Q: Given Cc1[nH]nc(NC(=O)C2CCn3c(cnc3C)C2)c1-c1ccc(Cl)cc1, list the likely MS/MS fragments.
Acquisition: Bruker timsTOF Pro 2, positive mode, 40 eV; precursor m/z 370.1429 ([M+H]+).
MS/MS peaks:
strong (>30%): 135.0925 163.0877 370.1437
medium (5-30%): 94.0659 95.0610 208.0645
weak (<5%): 180.1143 352.1323
